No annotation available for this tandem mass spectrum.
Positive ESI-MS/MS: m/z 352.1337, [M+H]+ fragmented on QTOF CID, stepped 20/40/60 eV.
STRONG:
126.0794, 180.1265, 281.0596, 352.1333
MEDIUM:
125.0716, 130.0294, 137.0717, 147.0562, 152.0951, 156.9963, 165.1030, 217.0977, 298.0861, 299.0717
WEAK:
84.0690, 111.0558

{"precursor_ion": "C16H22N3O4S+", "formula": "C16H21N3O4S", "rdbe": "8", "name": "N-(cyclopropylmethyl)-4-{[5-(propan-2-yl)-1,3,4-oxadiazol-2-yl]methoxy}benzene-1-sulfonamide", "smiles": "CC(C)c1nnc(COc2ccc(S(=O)(=O)NCC3CC3)cc2)o1"}
